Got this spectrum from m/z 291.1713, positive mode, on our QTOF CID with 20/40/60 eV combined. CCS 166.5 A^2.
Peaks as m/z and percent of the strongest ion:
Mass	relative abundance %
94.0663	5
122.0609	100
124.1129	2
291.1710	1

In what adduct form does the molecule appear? [M+H]+
Calc. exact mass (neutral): 290.1630
Give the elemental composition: C16H22N2O3
Annotate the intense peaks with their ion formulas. 122.0609 C7H8NO+, 94.0663 C6H8N+
What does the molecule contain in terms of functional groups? carboxylic acid, amide, pyrrolidine
Proposed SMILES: Cc1ccc(C(=O)N2C(C(=O)O)CC3CCCCC32)n1C
